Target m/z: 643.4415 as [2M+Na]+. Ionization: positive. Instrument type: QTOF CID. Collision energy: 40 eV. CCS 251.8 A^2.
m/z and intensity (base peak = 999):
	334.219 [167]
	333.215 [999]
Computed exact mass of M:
310.2256
Deduce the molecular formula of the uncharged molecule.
C17H30N2O3
Product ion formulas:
333.215 C17H30N2NaO3+
